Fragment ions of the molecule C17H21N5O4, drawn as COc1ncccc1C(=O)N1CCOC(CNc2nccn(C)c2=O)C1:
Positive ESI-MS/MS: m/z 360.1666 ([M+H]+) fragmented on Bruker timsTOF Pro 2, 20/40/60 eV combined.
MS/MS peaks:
78.0341 185 "C5H4N+"; 80.0498 85 "C5H6N+"; 106.0293 48 "C6H4NO+"; 108.0448 49 "C6H6NO+"; 136.0398 1000 "C7H6NO2+"; 138.0663 48 "C6H8N3O+"; 164.0823 103 "C8H10N3O+"; 178.0977 26 "C9H12N3O+"; 182.0925 66 "C8H12N3O2+"; 360.1673 838 "C17H22N5O4+"
CCS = 182.6
